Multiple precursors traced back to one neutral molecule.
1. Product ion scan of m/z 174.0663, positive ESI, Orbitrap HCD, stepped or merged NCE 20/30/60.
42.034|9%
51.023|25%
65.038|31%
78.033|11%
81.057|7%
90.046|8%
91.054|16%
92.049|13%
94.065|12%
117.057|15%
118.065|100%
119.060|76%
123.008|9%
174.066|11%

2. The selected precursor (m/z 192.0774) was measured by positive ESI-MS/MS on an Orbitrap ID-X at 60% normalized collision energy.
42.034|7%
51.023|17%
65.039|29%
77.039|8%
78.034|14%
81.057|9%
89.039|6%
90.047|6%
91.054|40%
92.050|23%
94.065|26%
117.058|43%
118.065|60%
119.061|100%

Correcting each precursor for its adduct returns 191.0696 from 174.0663 as [M+H-H2O]+, 191.0701 from 192.0774 as [M+H]+.
Q: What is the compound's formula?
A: C9H9N3O2
Q: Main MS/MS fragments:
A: from the [M+H-H2O]+ precursor, 81.057 C5H7N+; 78.033 C5H4N+; 65.038 C5H5+; 51.023 C4H3+
Q: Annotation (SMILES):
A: Cn1ccc(-c2cc(C(=O)O)[nH]n2)c1
